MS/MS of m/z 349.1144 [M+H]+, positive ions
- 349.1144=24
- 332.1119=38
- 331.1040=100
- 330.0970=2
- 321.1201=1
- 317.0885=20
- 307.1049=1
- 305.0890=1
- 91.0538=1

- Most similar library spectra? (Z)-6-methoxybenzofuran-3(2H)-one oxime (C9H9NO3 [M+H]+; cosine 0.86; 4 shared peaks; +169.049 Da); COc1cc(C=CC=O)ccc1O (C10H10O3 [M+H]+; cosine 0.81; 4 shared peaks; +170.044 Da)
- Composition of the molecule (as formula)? C21H14F2N2O
- Groups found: benzene ring; pyridine; aryl fluoride
- SMILES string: Cc1ccccc1-c1c2nccc(-c3ccc(F)cc3F)c2cc[n+]1[O-]
- Name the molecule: p38 MAPK-IN-1
- MS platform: Orbitrap ID-X
- Energy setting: NCE 45%
